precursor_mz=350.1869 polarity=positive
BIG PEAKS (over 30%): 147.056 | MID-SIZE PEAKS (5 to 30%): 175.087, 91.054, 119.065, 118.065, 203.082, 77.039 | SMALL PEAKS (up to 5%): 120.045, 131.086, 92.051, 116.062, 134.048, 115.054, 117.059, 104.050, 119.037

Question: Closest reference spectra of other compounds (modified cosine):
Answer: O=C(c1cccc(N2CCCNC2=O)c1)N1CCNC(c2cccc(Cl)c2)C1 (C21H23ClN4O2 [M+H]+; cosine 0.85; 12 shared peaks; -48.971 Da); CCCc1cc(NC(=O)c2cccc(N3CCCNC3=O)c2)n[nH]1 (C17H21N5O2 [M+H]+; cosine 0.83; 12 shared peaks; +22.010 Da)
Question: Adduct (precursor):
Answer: [M+H]+
Question: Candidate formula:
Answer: C21H23N3O2
Question: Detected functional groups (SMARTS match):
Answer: amide; urea; benzene ring
Question: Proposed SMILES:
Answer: O=C(c1cccc(N2CCCNC2=O)c1)N1CCc2ccccc2CC1
Question: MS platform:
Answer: Bruker timsTOF Pro 2
Question: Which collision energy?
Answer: 60 eV
Question: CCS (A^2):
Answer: 182.0
